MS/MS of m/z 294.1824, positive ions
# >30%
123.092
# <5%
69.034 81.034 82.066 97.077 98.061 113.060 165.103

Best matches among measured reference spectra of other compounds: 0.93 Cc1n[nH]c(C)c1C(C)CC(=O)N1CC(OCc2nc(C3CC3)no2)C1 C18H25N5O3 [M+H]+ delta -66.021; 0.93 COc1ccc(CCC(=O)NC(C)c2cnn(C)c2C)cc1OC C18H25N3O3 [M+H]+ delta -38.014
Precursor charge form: [M+H]+
Possible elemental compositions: C12H24FN3O4 (+0.1 ppm), C8H23N9OS (+1.7 ppm), C15H23N3O3 (+4.0 ppm), C10H24ClN7O (+6.9 ppm), C12H27N3O3S (-7.5 ppm); 14 CHNOPSFCl formulas within 10 ppm
Formula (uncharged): C15H23N3O3
Compound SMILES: COC(=O)C1(CNC(=O)CC(C)c2c(C)n[nH]c2C)CC1
MS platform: Bruker timsTOF Pro 2
Collision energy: 40 eV
